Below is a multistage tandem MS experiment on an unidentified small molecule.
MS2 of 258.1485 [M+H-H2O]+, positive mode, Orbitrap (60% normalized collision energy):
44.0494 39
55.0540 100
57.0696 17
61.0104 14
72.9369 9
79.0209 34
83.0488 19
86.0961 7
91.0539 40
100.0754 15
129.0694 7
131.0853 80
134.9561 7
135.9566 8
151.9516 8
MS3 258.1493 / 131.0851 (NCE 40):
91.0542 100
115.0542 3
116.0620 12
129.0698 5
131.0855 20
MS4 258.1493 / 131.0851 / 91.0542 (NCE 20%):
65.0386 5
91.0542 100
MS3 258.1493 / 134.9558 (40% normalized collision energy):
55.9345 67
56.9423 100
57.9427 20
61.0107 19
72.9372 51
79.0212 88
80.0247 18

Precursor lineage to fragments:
C16H20NO2+, minus C6H9NO2 gives C10H11+, minus C3H4 gives C7H7+
Q: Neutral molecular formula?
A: C16H21NO3
Q: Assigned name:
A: 2-methyl-3-[(1,2,3,4-tetrahydronaphthalen-2-yl)formamido]butanoic acid
Q: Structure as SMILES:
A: CC(C(=O)O)C(C)NC(=O)C1CCc2ccccc2C1
